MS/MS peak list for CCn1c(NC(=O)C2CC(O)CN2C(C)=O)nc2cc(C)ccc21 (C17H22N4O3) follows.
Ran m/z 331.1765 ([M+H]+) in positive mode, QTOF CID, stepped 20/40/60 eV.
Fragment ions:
176.119:100 331.177:82 86.061:69 128.071:21 148.087:12 68.050:10 147.079:9 156.066:4
Collision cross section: 178.3
